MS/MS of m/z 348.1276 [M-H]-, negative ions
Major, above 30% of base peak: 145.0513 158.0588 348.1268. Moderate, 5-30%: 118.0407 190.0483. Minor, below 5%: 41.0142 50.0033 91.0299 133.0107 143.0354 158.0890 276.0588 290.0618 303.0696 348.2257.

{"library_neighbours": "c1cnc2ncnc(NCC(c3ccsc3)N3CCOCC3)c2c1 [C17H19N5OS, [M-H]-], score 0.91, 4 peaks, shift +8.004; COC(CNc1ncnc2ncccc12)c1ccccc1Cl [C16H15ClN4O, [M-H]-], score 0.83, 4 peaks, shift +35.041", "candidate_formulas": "C13H21ClF5N3 (+1.3 ppm), C15H21F2NO6 (+3.4 ppm), C19H19N5S (-3.6 ppm), C9H24ClN5O7 (-4.4 ppm); 32 CHNOPSFCl formulas within 5 ppm", "formula": "C19H19N5S", "rdbe": "13", "groups": "tertiary amine; benzene ring; pyridine; thiophene; pyrimidine", "smiles": "c1cncc2ncnc(NCC(c3csc4ccccc34)N(C)C)c12", "name": "N-[2-(1-benzothiophen-3-yl)-2-(dimethylamino)ethyl]pyrido[3,4-d]pyrimidin-4-amine", "instrument": "Orbitrap ID-X, MSn scans merged into one pseudo-MS2", "collision_energy": "merged NCE 20/30/40/60"}
